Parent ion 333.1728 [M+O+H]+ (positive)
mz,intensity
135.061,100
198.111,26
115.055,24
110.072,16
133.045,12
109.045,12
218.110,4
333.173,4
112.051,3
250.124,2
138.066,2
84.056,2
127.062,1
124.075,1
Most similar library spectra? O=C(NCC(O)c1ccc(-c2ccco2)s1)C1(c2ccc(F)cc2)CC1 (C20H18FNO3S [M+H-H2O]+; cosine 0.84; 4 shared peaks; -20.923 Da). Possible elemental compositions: C17H21FN4O (+2.1 ppm), C15H26FN2O2P (-3.1 ppm), C18H30Cl2 (-5.8 ppm), C16H25FO5 (+6.3 ppm); 25 CHNOPSFCl formulas within 10 ppm. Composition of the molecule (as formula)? C17H21FN4O. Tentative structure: COC1CC(c2nncn2C)N(CC=Cc2ccc(F)cc2)C1. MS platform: Bruker timsTOF Pro 2. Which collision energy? stepped 20/40/60 eV. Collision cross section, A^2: 178.4.
